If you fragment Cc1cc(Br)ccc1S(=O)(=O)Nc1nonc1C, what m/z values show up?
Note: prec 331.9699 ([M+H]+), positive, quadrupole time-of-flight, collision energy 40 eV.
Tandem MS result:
170.9629 100
168.9647 58
90.0466 22
89.0395 13
169.9639 9
168.9689 9
132.0685 4
198.9748 4
234.9216 4
133.0755 2
210.9683 2
212.9910 2
CCS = 162.1
